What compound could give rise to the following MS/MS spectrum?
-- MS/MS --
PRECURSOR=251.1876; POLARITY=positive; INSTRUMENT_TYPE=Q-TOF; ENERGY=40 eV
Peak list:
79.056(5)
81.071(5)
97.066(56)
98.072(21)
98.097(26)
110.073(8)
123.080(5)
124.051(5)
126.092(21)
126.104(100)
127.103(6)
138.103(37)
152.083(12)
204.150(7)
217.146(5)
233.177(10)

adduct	[M+H]+
formula	C13H22N4O
smiles	CCc1cc(NC(=O)C2CNCC2(C)C)nn1C
name	N-(5-ethyl-1-methyl-1H-pyrazol-3-yl)-4,4-dimethylpyrrolidine-3-carboxamide
